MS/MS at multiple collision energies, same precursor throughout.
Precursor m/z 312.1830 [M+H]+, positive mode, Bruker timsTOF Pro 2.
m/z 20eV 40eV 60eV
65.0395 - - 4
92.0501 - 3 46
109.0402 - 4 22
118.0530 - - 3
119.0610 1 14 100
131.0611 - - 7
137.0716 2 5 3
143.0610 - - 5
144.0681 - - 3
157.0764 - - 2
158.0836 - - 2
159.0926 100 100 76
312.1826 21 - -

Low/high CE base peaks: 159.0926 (C10H11N2+) / 119.0610 (C7H7N2+).
Exercise: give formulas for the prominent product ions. 159.0926 C10H11N2+, 119.0610 C7H7N2+, 109.0402 C5H5N2O+, 92.0501 C6H6N+
What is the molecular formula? C17H21N5O
Structure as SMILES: CCn1nc(C)cc1C(=O)NC(C)(C)c1nc2ccccc2[nH]1
Any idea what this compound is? N-[2-(1H-1,3-benzodiazol-2-yl)propan-2-yl]-1-ethyl-3-methyl-1H-pyrazole-5-carboxamide
